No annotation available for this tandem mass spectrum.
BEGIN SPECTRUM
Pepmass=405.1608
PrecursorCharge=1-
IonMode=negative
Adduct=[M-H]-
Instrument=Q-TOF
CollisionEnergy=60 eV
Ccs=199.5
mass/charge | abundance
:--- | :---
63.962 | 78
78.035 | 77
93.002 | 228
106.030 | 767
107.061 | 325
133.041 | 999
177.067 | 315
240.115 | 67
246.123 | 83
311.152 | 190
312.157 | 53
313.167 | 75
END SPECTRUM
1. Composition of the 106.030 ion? C6H4NO-
2. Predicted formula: C19H26N4O4S
3. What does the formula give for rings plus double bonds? 9
4. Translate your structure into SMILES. CCS(=O)(=O)Nc1ccc(NC(=O)C2CCOC2c2ccnn2C(C)C)cc1
